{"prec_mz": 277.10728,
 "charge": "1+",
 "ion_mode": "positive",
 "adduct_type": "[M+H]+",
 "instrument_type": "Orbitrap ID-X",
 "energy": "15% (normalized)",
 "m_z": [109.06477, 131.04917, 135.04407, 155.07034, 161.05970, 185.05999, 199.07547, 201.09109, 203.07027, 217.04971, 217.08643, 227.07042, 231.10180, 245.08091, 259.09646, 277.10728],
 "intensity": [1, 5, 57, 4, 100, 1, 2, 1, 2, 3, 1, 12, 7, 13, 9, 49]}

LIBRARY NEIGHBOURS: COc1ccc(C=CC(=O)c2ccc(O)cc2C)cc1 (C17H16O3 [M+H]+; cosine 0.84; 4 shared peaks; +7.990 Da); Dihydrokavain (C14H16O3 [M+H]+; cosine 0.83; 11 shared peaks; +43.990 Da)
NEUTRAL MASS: 276.0998
FORMULA: C15H16O5
FRAGMENTS: 259.09646 C15H15O4+; 245.08091 C14H13O4+; 231.10180 C14H15O3+; 227.07042 C14H11O3+; 161.05970 C10H9O2+; 155.07034 C8H11O3+; 135.04407 C8H7O2+; 131.04917 C9H7O+
RDBE: 8
SMILES: COC1=CC(=O)OC(CCc2ccc3c(c2)OCO3)C1
NAME: Dihydromethysticin
REPORTED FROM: Piper methysticum, Piper majusculum, Piper peltatum, Piper longum, among others
